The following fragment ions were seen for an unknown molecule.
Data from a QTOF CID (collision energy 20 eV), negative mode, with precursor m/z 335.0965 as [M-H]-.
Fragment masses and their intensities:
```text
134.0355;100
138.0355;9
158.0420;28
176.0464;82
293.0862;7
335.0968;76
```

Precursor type [M-H]-; M(neutral) = 335.0965 + 1.0073 = 336.1038 Da.
Accurate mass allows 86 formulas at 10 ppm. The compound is C15H14F2N4O3 (+1.1 ppm, 10 rings plus double bonds).
Assign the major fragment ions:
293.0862 C13H11F2N4O2-, loss of ketene (C2H2O)
176.0464 C8H6N3O2-, loss of C7H7F2NO
158.0420 C7H6F2NO-, loss of C8H7N3O2
138.0355 C7H5FNO-, loss of C8H8FN3O2
134.0355 C6H4N3O-, loss of C9H9F2NO2
Solution: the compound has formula C15H14F2N4O3 and SMILES CC(=O)Nc1cccnc1NC(=O)c1oc(C2CC2)nc1C(F)F.
